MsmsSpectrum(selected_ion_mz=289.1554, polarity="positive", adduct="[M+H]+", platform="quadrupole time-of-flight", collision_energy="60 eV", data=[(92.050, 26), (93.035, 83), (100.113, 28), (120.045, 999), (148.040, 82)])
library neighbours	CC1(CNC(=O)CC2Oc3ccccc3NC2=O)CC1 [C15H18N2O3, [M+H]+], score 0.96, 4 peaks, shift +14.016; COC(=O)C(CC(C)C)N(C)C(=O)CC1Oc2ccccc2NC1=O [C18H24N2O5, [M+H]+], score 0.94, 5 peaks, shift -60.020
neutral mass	288.1474
formula	C16H20N2O3
smiles	O1c2ccccc2NC(=O)C1CC(=O)N1CCCCCC1
